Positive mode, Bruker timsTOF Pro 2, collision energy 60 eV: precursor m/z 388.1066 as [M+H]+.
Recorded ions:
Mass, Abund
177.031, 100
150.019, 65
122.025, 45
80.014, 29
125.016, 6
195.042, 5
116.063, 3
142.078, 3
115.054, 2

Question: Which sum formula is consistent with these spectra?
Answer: C19H18ClN3O4
Question: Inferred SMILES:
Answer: Cc1oc2nc[nH]c(=O)c2c1C(=O)N1CC(CO)C(c2ccc(Cl)cc2)C1
